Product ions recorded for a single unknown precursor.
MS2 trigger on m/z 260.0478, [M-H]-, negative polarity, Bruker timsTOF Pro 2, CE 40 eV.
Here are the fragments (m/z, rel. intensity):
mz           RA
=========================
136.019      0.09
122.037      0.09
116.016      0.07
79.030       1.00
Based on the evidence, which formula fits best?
C12H8FN3O3
Elucidated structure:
c1cc(F)c(C(=O)O)cc1NC(=O)c1cncnc1
